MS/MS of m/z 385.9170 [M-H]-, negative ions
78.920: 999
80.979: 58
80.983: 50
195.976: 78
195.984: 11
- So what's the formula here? C13H10BrNO4S2
- Do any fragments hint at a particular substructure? 78.920 = bromide
- Predicted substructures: carboxylic acid, aniline nitrogen, sulfonamide, benzene ring, thiophene, aryl bromide
- Annotated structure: O=C(O)c1csc(S(=O)(=O)N2CCc3cc(Br)ccc32)c1
- Which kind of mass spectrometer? Bruker timsTOF Pro 2
- Energy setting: 60 eV
- CCS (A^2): 178.0
